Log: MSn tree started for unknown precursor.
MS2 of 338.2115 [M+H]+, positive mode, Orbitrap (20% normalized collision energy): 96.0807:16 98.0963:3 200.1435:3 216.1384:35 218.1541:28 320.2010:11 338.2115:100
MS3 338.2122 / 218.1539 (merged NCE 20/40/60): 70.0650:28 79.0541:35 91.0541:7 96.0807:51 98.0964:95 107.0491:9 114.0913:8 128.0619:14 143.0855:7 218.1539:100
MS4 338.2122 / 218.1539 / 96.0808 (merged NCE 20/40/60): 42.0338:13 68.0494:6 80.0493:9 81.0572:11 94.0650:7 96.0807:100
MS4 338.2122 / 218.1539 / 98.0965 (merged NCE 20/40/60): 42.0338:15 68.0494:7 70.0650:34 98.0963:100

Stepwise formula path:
C22H28NO2+, minus C8H8O gives C14H20NO+, minus C8H10O gives C6H10N+
C22H28NO2+, minus C8H8O gives C14H20NO+, minus C8H8O gives C6H12N+
Molecular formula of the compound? C22H27NO2. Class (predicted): Organic oxygen compounds > Organooxygen compounds > Carbonyl compounds. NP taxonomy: Alkaloids > Lysine alkaloids. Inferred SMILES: c1cccc(C(=O)CC2CCCC(CC(O)c3ccccc3)N2C)c1. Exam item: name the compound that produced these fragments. lobeline. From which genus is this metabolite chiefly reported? Lobelia.
